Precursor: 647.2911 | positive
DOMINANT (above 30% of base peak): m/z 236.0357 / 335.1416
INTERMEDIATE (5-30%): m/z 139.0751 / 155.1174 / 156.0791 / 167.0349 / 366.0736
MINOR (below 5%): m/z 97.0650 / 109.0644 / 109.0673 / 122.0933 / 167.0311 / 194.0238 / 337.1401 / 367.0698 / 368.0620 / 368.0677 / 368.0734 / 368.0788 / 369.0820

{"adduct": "[2M+Na]+", "formula": "C15H24N2O3S", "groups": "alcohol, sulfonamide, benzene ring, piperidine", "smiles": "CC1CCCN(S(=O)(=O)NCC(O)Cc2ccccc2)C1", "instrument": "Bruker timsTOF Pro 2", "collision_energy": "60 eV", "ccs": "250.3"}
